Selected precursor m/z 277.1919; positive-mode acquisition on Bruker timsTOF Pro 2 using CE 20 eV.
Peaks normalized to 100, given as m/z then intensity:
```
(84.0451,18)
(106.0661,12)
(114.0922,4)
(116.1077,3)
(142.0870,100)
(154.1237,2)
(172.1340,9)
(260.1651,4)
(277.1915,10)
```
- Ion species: [M+H]+
- Empirical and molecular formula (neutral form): C16H24N2O2
- Please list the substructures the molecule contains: amide; primary amine; benzene ring; morpholine
- Resolved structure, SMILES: CC1CN(C(=O)C(C)C(N)c2ccccc2)C(C)CO1
- Name: 3-amino-1-(2,5-dimethylmorpholin-4-yl)-2-methyl-3-phenylpropan-1-one
